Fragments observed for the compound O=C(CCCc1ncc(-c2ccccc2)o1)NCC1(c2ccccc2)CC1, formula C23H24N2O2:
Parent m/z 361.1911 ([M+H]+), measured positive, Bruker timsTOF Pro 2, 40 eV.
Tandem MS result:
large [30-100%]: 214.086 105.034 186.092. medium [5-30%]: 131.086 103.055 91.055 129.071 77.039.
